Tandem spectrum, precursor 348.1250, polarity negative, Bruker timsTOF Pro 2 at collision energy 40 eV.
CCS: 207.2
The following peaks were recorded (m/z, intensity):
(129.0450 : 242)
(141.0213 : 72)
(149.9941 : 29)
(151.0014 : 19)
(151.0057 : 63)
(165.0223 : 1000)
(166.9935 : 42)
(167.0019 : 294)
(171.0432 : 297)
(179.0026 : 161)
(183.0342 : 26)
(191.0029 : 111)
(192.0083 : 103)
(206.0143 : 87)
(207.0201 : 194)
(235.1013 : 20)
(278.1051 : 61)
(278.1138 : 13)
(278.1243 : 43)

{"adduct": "[M-H]-", "neutral_mass": "349.1306", "precursor_ion": "C16H19ClN5O2-", "formula": "C16H20ClN5O2", "name": "N-(5-chloro-2-acetamidophenyl)-1-(3-methylbutyl)-1H-1,2,3-triazole-4-carboxamide", "smiles": "CC(=O)Nc1ccc(Cl)cc1NC(=O)c1cn(CCC(C)C)nn1"}
